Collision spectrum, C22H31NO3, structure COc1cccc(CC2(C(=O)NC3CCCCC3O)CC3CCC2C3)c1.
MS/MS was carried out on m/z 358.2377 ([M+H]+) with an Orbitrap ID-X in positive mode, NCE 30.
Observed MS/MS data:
BIG PEAKS, >30%: 215.143 | MID-SIZE PEAKS, 5-30%: 98.096 121.065 | SMALL PEAKS, <5%: 116.107 147.080
